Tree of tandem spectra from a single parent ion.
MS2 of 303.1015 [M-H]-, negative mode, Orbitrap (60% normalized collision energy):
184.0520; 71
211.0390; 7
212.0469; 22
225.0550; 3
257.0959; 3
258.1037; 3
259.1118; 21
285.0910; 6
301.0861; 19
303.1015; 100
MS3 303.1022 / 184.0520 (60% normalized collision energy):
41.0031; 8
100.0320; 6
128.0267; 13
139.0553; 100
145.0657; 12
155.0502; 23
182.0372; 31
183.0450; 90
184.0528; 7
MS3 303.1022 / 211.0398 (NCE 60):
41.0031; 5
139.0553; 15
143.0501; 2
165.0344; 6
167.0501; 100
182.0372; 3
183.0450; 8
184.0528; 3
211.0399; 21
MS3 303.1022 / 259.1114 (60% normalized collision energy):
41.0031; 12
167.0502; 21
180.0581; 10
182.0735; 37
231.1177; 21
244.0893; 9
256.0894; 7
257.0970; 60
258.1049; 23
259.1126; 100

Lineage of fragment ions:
C20H15O3-, minus C8H7O gives C12H8O2-
C20H15O3-, minus C7H8 gives C13H7O3-
C20H15O3-, minus CO2 gives C19H15O-
formula: C20H16O3
smiles: O=C1CCc2cccc3c(O)c(Cc4ccccc4)c(O)c1c23
